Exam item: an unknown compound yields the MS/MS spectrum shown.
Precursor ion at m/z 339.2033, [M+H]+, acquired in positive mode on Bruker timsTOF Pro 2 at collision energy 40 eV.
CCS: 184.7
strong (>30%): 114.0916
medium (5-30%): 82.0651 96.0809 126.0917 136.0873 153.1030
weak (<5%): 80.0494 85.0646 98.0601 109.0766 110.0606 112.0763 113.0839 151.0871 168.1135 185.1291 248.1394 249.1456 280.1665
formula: C16H26N4O4
smiles: CNC(=O)C1(COC)CCCN1Cc1noc(C2CCOCC2)n1
